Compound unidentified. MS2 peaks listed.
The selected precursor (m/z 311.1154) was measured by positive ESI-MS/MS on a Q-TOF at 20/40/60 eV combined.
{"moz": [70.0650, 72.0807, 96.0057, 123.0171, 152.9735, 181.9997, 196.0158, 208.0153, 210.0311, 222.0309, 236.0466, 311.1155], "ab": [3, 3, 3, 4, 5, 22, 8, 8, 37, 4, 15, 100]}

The [M+H]+ assignment implies a neutral mass of 311.1154 - 1.0073 = 310.1081 Da.
Accurate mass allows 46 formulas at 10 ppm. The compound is C11H17F3N4OS (+2.0 ppm, 4 rings plus double bonds).
Fragment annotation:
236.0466 C8H9F3N3S+, loss of C3H9NO
222.0309 C7H7F3N3S+, loss of C4H11NO
210.0311 C6H7F3N3S+, loss of C5H11NO
208.0153 C6H5F3N3S+, loss of C5H13NO
196.0158 C5H5F3N3S+, loss of C6H13NO
181.9997 C4H3F3N3S+, loss of C7H15NO
152.9735 C3F3N2S+, loss of C8H18N2O
The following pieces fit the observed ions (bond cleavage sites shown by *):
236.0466 *CCCN(CC*)c1nnc(C(F)(F)F)s1
152.9735 *c1nnc(C(F)(F)F)s1
Identification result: 3-{4-[5-(trifluoromethyl)-1,3,4-thiadiazol-2-yl]-1,4-diazepan-1-yl}propan-1-ol (C11H17F3N4OS) with SMILES OCCCN1CCCN(c2nnc(C(F)(F)F)s2)CC1.
